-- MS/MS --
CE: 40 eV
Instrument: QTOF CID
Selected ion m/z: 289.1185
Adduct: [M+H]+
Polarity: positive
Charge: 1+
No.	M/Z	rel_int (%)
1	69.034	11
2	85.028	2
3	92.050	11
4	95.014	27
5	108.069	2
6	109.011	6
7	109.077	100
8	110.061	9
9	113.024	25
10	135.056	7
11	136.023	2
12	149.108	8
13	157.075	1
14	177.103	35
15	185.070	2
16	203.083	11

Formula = C15H16N2O4
Smiles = O=C(Nc1cccc(NC(=O)C2(C(=O)O)CC2)c1)C1CC1
